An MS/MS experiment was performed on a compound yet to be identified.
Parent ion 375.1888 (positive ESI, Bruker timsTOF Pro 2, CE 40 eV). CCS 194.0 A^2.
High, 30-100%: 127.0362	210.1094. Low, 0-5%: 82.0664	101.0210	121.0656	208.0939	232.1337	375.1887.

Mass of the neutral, [M+H]+ basis: 375.1888 - 1.0073 = 374.1815 Da
formula_candidates=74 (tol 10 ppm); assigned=C21H24F2N2O2; error=+2.5 ppm; rdbe=10
Reading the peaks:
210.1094 C12H14F2N+, loss of C9H11NO2
127.0362 C7H5F2+, loss of C14H20N2O2
82.0664 C5H8N+, loss of C16H17F2NO2
Spectrum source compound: c1cc(F)c(F)cc1CN1CCC(NC(=O)COc2ccc(C)cc2)CC1, C21H24F2N2O2.
